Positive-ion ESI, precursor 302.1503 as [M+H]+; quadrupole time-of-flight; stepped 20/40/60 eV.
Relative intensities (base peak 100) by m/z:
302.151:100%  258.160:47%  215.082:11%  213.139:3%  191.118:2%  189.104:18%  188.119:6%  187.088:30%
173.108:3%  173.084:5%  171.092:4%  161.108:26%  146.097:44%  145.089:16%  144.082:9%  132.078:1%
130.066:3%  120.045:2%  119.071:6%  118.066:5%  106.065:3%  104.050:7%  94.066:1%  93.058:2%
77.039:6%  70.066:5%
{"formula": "C16H19N3O3", "groups": "lactam; benzene ring", "smiles": "C(C)Cc1nn(C2CCCN(c3ccccc3)C2=O)c(=O)o1"}
